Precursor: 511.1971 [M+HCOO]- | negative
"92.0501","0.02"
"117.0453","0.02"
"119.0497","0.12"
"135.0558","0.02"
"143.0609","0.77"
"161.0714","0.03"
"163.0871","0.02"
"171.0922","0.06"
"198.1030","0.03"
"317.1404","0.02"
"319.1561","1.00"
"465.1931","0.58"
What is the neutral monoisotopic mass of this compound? 466.2005. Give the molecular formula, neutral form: C28H26N4O3. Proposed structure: c1cccc2c1OC(C(=O)Nc1cccc(C(=O)N3CCC(c4c[nH]c5ncccc45)CC3)c1)C2. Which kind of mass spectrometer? Orbitrap ID-X. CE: NCE 15/20/60 merged.
